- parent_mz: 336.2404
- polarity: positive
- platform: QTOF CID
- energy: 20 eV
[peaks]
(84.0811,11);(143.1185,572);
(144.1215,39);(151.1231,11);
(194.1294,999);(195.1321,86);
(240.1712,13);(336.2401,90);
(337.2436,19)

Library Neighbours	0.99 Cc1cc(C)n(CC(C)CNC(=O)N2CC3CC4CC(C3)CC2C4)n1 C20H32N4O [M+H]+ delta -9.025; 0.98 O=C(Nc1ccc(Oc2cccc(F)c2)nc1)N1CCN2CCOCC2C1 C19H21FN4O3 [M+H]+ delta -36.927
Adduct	[M+H]+
Neutral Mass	335.2321
Candidate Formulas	C17H29N5O2 (+3.0 ppm), C17H37NOS2 (+4.4 ppm), C22H29N3 (-9.0 ppm); 10 CHNOPSFCl formulas within 10 ppm
Formula	C17H29N5O2
Rdbe	6
Smiles	CC(=O)NC1CCCN(C(=O)NCC(C)Cn2nc(C)cc2C)C1
